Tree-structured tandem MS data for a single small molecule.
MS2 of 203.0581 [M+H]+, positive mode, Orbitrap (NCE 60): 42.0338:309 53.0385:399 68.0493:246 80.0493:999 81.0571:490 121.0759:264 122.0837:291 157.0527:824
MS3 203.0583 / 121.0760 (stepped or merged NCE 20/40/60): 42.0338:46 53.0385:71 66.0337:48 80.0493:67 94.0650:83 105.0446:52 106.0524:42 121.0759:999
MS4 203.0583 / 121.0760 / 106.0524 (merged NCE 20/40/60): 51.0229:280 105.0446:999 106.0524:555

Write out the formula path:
C8H12ClN2O2+, minus CH3ClO2 gives C7H9N2+, minus CH3 gives C6H6N2+
Formula	C8H11ClN2O2
Smiles	Cc1nn(C(C)C(=O)O)c(C)c1Cl
